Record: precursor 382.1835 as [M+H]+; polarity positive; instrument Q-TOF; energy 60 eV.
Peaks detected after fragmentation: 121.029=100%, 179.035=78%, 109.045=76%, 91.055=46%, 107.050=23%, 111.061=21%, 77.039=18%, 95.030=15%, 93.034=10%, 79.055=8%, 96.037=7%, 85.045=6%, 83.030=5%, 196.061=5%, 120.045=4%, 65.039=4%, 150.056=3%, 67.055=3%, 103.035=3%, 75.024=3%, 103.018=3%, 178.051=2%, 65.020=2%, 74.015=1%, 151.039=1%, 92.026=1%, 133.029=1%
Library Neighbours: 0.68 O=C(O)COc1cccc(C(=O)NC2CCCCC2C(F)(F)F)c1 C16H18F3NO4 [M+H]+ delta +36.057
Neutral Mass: 381.1752
Candidate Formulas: C20H25F2NO4 (+2.8 ppm), C14H28ClN5O5 (-4.4 ppm), C17H32ClNO4S (+5.7 ppm), C16H27F3N3O2P (-8.1 ppm), C20H31NO2S2 (-8.9 ppm); 65 CHNOPSFCl formulas within 10 ppm
Formula: C20H25F2NO4
Precursor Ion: C20H26F2NO4+
Smiles: CC(C)(C)OC(=O)COc1ccc(C(=O)NC2CC3(C2)CC(F)(F)C3)cc1
